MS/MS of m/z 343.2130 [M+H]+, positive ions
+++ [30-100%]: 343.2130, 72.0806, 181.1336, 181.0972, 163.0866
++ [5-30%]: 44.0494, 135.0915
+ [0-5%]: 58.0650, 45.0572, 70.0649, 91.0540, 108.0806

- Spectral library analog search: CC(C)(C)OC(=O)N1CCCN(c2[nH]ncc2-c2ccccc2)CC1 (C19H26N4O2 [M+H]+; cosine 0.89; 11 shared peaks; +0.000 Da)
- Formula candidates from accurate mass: C19H26N4O2 (+0.4 ppm), C17H31N2O3P (-4.4 ppm), C16H32F2O3S (+5.0 ppm); 20 CHNOPSFCl formulas within 5 ppm
- Identify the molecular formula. C19H26N4O2
- Precursor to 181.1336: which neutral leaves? C9H10N2O
- Characteristic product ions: 58.0650 = dimethyliminium
- Propose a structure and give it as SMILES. CN(C)CCOc1ccc(NC(=O)c2n[nH]c3c2CCCCC3)cc1
- Instrument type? Orbitrap ID-X
- Which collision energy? stepped or merged NCE 20/30/45/60
